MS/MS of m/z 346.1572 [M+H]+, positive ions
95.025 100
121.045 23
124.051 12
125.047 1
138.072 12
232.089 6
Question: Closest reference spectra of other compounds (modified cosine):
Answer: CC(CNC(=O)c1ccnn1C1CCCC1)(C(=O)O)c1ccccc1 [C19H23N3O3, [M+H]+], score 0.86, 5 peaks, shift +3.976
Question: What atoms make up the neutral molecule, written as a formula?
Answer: C18H20FN3O3
Question: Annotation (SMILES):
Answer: O=C(NCC(C(=O)O)c1ccc(F)cc1)c1ccnn1C1CCCC1
Question: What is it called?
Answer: 3-[(1-cyclopentyl-1H-pyrazol-5-yl)formamido]-2-(4-fluorophenyl)propanoic acid
Question: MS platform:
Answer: Bruker timsTOF Pro 2
Question: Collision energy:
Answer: 40 eV
Question: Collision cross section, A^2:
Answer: 180.4
